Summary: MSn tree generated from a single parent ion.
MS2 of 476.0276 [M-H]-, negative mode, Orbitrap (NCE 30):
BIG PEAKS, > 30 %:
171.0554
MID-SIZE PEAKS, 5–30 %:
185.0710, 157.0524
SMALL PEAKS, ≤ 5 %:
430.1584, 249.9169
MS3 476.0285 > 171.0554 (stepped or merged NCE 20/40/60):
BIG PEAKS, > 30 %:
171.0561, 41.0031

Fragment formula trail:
C20H19BrN3O4S- -(C10H12BrNO3S)-> C10H7N2O-
Q: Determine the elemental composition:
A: C20H20BrN3O4S
Q: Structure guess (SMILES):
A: CCOc1ccc(Br)cc1S(=O)(=O)NCCn1nc(-c2ccccc2)ccc1=O
